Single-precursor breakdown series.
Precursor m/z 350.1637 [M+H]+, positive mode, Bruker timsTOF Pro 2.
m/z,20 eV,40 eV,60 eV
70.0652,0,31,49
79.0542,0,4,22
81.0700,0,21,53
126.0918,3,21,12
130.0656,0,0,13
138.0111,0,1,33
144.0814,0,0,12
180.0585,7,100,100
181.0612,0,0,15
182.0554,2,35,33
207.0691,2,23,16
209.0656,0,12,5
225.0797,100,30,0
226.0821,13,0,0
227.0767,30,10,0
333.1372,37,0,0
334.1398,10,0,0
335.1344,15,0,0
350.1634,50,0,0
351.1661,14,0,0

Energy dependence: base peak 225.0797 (C11H14ClN2O+) at low CE -> 180.0585 (C10H11ClN+) at high CE.
Proposed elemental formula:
C18H24ClN3O2
Known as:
3-amino-N-[1-(2-chlorophenyl)-2-oxopiperidin-3-yl]cyclohexane-1-carboxamide
Can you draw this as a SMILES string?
NC1CCCC(C(=O)NC2CCCN(c3ccccc3Cl)C2=O)C1
